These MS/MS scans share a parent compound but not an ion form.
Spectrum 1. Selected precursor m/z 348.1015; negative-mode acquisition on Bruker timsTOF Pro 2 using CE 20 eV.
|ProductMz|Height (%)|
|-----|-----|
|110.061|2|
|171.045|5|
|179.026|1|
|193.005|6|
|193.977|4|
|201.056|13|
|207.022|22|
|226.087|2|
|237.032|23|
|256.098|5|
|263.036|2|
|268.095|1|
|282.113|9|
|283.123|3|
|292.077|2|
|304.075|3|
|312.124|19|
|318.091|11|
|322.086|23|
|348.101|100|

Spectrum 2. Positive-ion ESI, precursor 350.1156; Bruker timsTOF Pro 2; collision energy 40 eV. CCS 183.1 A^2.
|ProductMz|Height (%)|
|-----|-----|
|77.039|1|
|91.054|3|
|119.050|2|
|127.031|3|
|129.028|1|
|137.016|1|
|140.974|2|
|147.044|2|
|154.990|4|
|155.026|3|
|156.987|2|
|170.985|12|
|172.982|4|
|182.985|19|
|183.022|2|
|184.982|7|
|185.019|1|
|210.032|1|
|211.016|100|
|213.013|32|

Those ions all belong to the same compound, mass 349.1088 from 348.1015 as [M-H]-; 349.1083 from 350.1156 as [M+H]+.
formula	C18H20ClNO4
fragments	from the [M-H]- precursor, 322.086 C16H17ClNO4-, 318.091 C17H17ClNO3-, 312.124 C18H18NO4-, 282.113 C17H16NO3-, 237.032 C12H10ClO3-
smiles	C#CC(NC(=O)c1cc(Cl)c2c(c1)OCCCO2)C1CCOCC1
